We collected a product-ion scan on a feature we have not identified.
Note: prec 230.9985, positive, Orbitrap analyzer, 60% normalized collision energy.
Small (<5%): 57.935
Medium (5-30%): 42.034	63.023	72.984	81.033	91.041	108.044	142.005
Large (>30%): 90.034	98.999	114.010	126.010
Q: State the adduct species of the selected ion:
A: [M+H]+
Q: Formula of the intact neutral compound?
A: C8H7ClN2O2S
Q: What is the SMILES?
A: CC1=NS(=O)(=O)c2cc(Cl)ccc2N1
Q: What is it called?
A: diazoxide
